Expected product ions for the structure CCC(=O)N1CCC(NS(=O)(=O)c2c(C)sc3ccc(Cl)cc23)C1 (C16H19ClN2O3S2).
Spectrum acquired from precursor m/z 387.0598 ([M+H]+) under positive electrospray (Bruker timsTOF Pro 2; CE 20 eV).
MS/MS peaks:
ms2 = {149.039: 44, 180.988: 45, 196.983: 54, 205.065: 68, 228.955: (28, "C9H6ClOS2+"), 244.950: (231, "C9H6ClO2S2+"), 331.035: (664, "C13H16ClN2O2S2+"), 387.061: (999, "C16H20ClN2O3S2+")}
